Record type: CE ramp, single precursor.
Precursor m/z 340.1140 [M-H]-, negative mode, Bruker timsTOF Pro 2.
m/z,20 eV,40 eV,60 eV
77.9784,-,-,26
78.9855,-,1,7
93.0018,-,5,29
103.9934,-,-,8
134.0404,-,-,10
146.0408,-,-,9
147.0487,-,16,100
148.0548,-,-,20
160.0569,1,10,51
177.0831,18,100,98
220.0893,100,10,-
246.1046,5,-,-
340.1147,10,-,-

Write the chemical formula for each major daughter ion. 220.0893 C11H11FN3O-, 177.0831 C10H10FN2-, 160.0569 C10H7FN-, 93.0018 C2H5O2S-, 77.9784 CH2O2S-. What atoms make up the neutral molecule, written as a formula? C15H20FN3O3S. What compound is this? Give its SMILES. CC(CS(C)(=O)=O)NC(=O)NCCc1c[nH]c2ccc(F)cc12.
